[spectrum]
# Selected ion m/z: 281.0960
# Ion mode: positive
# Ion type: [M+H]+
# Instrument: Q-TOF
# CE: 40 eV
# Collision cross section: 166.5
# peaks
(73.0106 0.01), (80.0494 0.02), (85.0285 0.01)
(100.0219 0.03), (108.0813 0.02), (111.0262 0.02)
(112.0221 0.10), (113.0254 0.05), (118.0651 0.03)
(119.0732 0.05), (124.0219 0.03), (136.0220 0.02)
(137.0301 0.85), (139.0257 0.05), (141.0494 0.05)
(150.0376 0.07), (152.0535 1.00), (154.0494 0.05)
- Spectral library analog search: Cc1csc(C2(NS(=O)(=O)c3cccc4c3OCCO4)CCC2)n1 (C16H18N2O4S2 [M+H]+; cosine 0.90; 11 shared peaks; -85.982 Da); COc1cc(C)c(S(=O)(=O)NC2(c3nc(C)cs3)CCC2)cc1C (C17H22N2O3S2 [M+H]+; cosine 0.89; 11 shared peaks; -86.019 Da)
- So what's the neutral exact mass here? 280.0882
- Neutral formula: C13H16N2O3S
- Identify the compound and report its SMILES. Cc1csc(C2(NC(=O)C3CC3C(=O)O)CCC2)n1
